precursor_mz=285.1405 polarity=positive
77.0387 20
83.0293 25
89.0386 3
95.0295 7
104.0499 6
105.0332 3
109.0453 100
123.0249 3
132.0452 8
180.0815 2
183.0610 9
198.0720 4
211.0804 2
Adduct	[M+H]+
Neutral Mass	284.1325
Formula	C17H17FN2O
Fragments	183.0610 C13H8F+; 132.0452 C8H6NO+; 109.0453 C7H6F+; 95.0295 C6H4F+; 77.0387 C6H5+
Smiles	O=C(NC1CC1)c1ccccc1NCc1cccc(F)c1
Name	N-cyclopropyl-2-{[(3-fluorophenyl)methyl]amino}benzamide
Instrument	Bruker timsTOF Pro 2
Collision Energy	60 eV
Ccs	165.9
